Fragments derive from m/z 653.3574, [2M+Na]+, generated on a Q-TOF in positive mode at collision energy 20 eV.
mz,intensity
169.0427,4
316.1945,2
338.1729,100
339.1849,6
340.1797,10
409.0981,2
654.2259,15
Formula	C19H25NO3
Fragments	338.1729 C19H25NNaO3+
